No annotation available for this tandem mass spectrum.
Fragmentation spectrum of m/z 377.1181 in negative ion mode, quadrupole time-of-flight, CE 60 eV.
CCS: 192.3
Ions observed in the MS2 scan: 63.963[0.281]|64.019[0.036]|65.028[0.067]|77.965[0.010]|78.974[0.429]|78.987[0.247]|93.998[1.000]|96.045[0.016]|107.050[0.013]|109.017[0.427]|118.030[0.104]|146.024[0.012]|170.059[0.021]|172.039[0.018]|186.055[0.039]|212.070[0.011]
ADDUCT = [M-H]-
FORMULA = C18H22N2O5S
GROUPS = amide, methoxy, sulfonamide, benzene ring, furan
SMILES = COc1ccc(C(NC(=O)c2ccc(CNS(C)(=O)=O)o2)C2CC2)cc1
